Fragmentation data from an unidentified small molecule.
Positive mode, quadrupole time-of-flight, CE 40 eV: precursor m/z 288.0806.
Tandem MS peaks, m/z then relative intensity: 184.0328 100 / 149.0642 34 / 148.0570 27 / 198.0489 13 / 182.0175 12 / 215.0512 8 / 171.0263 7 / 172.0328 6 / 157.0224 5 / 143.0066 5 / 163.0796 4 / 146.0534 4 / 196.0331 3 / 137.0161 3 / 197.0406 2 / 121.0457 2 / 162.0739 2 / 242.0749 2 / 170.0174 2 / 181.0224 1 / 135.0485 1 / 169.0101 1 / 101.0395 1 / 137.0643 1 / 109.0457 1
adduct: [M+H]+
neutral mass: 287.0724
precursor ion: C13H16ClFNO3+
fragments: 198.0489 C10H10ClFN+; 184.0328 C9H8ClFN+; 182.0175 C9H6ClFN+; 172.0328 C8H8ClFN+; 157.0224 C8H7ClF+; 149.0642 C9H8FN+; 148.0570 C9H7FN+; 143.0066 C7H5ClF+
formula: C13H15ClFNO3
rdbe: 6
groups: carboxylic acid; tertiary amine; benzene ring; morpholine; aryl fluoride; aryl chloride
smiles: CC(C(=O)O)N1CCOC(c2ccc(F)c(Cl)c2)C1
